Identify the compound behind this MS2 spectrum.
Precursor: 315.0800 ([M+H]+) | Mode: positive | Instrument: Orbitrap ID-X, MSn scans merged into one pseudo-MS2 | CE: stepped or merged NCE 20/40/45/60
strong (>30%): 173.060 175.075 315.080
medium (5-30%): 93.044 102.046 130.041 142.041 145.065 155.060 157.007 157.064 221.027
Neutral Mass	314.0725
Precursor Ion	C16H15N2O3S+
Fragments	157.064 C11H9O+, 157.007 C5H5N2O2S+, 145.065 C10H9O+
Formula	C16H14N2O3S
Rdbe	11
Groups	methoxy, sulfonamide, benzene ring, pyridine
Smiles	COc1ccc(S(=O)(=O)Nc2ccncc2)c2ccccc12
